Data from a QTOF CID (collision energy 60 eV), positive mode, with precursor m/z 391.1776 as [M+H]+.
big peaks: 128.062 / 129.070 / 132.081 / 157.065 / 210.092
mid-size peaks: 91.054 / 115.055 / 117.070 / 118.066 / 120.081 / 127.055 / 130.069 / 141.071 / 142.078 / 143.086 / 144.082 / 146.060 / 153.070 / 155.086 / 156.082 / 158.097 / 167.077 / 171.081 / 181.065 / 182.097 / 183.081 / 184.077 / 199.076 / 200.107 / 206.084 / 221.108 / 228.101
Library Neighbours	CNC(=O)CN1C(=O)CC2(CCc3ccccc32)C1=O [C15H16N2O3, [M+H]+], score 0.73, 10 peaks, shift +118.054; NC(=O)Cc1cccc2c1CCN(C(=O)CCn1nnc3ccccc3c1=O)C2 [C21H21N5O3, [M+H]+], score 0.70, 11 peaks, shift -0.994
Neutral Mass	390.1692
Formula	C22H22N4O3
Fragments	210.092 C14H12NO+; 182.097 C13H12N+; 171.081 C12H11O+; 157.065 C11H9O+; 146.060 C9H8NO+; 144.082 C10H10N+; 132.081 C9H10N+; 120.081 C8H10N+
Groups	amide, imide, benzene ring, imidazole
Smiles	C1CC(=O)NC(=O)C1CC(=O)NCc1cccc(Cn2cnc3ccccc32)c1
